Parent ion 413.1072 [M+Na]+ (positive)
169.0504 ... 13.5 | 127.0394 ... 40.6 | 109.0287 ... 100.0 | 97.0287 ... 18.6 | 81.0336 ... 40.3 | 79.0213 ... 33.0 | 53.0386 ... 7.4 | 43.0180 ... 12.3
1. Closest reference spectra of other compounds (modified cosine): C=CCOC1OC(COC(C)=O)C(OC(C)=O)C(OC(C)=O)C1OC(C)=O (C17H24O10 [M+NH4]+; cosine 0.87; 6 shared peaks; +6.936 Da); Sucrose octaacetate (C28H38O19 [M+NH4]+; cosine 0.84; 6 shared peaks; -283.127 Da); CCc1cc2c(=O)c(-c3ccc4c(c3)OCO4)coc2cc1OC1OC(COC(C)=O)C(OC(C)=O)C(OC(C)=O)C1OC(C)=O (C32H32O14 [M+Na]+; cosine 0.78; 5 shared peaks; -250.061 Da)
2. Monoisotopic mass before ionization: 390.1162
3. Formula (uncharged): C16H22O11
4. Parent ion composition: C16H22NaO11+
5. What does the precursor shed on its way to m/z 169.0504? C8H13NaO7
6. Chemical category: Organic acids and derivatives / Carboxylic acids and derivatives
7. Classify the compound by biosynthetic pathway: Carbohydrates > Saccharides
8. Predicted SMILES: CC(=O)OCC1OC(OC(C)=O)C(OC(C)=O)C(OC(C)=O)C1OC(C)=O
9. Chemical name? beta-D-Glucose pentaacetate
10. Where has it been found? Wendlandia tinctoria
11. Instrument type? Orbitrap ID-X
12. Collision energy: 60% (normalized)
